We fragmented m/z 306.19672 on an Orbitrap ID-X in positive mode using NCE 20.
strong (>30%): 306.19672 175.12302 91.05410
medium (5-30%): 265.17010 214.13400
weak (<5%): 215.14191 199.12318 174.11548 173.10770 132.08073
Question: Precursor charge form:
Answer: [M+H]+
Question: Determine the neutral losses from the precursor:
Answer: C7H8 (toluene) to 214.13400
Question: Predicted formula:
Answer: C20H23N3
Question: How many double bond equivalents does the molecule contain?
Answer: 11
Question: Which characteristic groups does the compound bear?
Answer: tertiary amine, nitrile, benzene ring, piperazine
Question: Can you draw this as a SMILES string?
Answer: N#CCC1CN(Cc2ccccc2)CCN1Cc1ccccc1
Question: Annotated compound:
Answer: (S)-2-(1,4-Dibenzylpiperazin-2-yl)acetonitrile
